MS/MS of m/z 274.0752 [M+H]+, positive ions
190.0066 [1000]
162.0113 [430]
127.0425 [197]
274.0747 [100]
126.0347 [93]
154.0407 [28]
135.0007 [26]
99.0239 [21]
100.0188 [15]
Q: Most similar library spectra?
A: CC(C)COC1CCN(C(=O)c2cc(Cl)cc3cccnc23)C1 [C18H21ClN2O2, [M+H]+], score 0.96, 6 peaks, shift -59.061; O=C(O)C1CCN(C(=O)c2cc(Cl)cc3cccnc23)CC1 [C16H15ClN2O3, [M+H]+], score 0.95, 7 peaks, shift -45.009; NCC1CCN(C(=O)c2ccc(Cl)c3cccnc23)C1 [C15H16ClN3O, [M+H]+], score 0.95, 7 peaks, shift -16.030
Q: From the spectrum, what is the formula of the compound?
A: C14H12ClN3O
Q: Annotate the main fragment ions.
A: 190.0066 C10H5ClNO+, 162.0113 C9H5ClN+, 127.0425 C9H5N+
Q: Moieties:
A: amide, nitrile, benzene ring, pyridine, aryl chloride
Q: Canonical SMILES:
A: CN(CCC#N)C(=O)c1cc(Cl)cc2cccnc12
Q: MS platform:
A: Bruker timsTOF Pro 2
Q: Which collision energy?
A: 20/40/60 eV combined
